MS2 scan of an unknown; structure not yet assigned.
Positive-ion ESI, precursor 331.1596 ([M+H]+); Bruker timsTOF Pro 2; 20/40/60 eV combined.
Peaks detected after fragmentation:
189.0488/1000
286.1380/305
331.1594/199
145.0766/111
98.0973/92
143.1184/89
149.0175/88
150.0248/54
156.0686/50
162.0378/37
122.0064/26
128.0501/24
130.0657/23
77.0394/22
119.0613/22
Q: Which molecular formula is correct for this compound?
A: C17H22N4OS
Q: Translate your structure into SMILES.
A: c1ccccc1Nc1nc(CN2CCCCC2(C)C(N)=O)cs1
